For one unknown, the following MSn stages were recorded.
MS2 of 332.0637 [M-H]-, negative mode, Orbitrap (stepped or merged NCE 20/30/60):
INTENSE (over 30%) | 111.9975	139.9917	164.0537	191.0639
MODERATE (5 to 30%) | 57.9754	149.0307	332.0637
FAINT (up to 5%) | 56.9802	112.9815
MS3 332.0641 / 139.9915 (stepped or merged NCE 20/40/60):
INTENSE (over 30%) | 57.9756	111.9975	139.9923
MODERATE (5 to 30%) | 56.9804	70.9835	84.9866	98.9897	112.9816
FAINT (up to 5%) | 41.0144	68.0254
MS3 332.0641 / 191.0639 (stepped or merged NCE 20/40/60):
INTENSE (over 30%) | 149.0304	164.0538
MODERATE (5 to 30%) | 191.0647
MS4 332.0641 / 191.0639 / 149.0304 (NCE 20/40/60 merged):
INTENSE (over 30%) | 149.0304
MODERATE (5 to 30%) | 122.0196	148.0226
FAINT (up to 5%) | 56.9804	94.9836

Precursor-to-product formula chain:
C14H14N5OS2-, minus C10H12N2S gives C4H2N3OS-
C14H14N5OS2-, minus C4H3N3OS gives C10H11N2S-, minus C2H4N gives C8H7NS-
What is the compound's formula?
C14H15N5OS2
Q: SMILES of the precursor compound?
CC1CCc2c(sc(NC(=O)CSc3ncn[nH]3)c2C#N)C1
Record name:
N-(3-cyano-6-methyl-4,5,6,7-tetrahydro-1-benzothiophen-2-yl)-2-(4H-1,2,4-triazol-3-ylsulfanyl)acetamide
